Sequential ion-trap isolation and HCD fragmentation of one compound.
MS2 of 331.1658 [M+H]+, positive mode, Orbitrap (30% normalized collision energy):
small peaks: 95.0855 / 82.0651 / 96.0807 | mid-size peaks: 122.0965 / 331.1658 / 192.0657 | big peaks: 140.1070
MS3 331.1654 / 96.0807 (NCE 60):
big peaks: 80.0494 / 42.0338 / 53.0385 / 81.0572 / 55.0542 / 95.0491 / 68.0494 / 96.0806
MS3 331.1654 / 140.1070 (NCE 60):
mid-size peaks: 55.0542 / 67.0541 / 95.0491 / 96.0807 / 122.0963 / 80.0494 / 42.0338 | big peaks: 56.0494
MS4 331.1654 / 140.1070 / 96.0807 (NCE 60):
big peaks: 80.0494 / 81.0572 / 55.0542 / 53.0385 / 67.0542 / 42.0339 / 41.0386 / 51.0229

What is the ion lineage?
C18H23N2O4+, minus C12H13NO4 gives C6H10N+
C18H23N2O4+, minus C10H9NO3 gives C8H14NO+, minus C2H4O gives C6H10N+
Question: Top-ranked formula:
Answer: C18H22N2O4
Question: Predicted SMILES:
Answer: COC(=O)c1cc2cc(NC(=O)CCC3CCNCC3)ccc2o1
Question: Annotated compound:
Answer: methyl 5-[3-(piperidin-4-yl)propanamido]-1-benzofuran-2-carboxylate
